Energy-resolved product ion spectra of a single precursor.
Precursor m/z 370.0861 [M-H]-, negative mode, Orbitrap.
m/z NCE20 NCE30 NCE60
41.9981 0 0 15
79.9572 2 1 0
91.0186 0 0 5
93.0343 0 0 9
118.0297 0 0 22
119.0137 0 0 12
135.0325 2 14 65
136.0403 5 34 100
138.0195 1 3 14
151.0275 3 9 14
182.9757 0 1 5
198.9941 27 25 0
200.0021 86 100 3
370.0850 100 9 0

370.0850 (C18H16N3O4S-) is most intense at low collision energy but is overtaken by 136.0403 (C7H6NO2-) at high collision energy.
1. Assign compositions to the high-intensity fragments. 200.0021 C7H6NO4S-, 198.9941 C7H5NO4S-, 136.0403 C7H6NO2-, 135.0325 C7H5NO2-, 119.0137 C7H3O2-, 118.0297 C7H4NO-, 41.9981 CNO-
2. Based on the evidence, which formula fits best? C18H17N3O4S
3. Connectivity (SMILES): NC(=O)c1cc(S(=O)(=O)Nc2ccc3cc(C4CC4)[nH]c3c2)ccc1O
4. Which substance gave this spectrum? CD73-IN-1
